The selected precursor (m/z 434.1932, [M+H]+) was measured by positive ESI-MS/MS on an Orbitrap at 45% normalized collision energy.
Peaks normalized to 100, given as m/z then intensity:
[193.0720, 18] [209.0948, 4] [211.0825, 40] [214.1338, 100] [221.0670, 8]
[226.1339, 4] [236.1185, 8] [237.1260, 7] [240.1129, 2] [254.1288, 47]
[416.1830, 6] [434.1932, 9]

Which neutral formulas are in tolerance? C14H33ClN5O6P (+0.5 ppm), C22H23N7O3 (-0.7 ppm), C16H28ClF4N5O2 (-1.9 ppm); 73 CHNOPSFCl formulas within 5 ppm
Molecular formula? C22H23N7O3
Can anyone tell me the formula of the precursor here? C22H24N7O3+
Which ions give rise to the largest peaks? 254.1288 C15H16N3O+; 236.1185 C15H14N3+; 221.0670 C9H9N4O3+; 214.1338 C13H16N3+; 193.0720 C8H9N4O2+
Annotated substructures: amide, benzene ring, imidazole, pyrimidine
Annotated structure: Cn1c(=O)c2c(ncn2CC(=O)Nc2ccccc2-c2cn3c(n2)CCCC3)n(C)c1=O
